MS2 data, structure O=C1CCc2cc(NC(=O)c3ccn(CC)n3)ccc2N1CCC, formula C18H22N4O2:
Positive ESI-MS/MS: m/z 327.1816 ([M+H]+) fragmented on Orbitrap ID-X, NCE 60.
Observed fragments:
[123.0552,1.000](C6H7N2O+) [141.0658,0.947] [95.0239,0.632](C4H3N2O+) [189.0659,0.215](C10H9N2O2+) [285.1346,0.109](C15H17N4O2+) [97.0759,0.108](C5H9N2+) [69.0446,0.095](C3H5N2+) [113.0345,0.073] [161.0710,0.040](C9H9N2O+) [147.0552,0.037] [267.1238,0.032](C15H15N4O+) [171.0554,0.020](C10H7N2O+)
